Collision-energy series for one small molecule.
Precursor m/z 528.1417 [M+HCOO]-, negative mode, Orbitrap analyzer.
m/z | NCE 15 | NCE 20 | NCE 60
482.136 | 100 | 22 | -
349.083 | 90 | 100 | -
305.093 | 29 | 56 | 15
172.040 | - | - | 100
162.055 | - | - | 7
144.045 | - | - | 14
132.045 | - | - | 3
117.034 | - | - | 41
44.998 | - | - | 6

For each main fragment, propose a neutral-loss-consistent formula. 482.136 C27H20N3O6-; 349.083 C19H13N2O5-; 305.093 C18H13N2O3-; 117.034 C8H5O-. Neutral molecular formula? C27H21N3O6. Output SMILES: O=C(Cn1c(=O)n(Cc2ccc3c(c2)OCO3)c(=O)c2oc3ccccc3c21)NCc1ccccc1.
